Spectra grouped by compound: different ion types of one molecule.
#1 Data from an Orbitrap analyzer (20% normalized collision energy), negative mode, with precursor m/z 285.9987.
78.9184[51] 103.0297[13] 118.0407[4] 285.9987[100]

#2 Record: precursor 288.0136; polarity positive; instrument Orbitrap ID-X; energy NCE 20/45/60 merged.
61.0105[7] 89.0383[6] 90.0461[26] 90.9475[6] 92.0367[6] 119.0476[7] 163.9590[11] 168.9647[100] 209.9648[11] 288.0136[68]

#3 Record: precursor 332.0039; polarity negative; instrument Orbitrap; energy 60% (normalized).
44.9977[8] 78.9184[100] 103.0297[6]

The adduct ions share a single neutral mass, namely 287.0060 from 285.9987 as [M-H]-; 287.0063 from 288.0136 as [M+H]+; 287.0057 from 332.0039 as [M+HCOO]-.
1. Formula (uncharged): C13H10BrN3
2. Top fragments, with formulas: from the [M-H]- precursor, 118.0407 C6H4N3-; 103.0297 C6H3N2-; 78.9184 Br-
3. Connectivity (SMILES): N#Cc1ccc(NCc2cccc(Br)c2)cn1
